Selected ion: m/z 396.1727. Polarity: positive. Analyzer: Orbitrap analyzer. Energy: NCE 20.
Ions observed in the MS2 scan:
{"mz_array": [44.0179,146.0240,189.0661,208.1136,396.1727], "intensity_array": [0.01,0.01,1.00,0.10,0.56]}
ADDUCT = [M+H]+
FORMULA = C22H22FN3O3
PRECURSOR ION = C22H23FN3O3+
CLASS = Organic oxygen compounds > Organooxygen compounds > Carbonyl compounds
SMILES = O=C(c1ccc(F)cc1)C1CCN(CCn2c(=O)[nH]c3ccccc3c2=O)CC1
NAME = Ketanserin
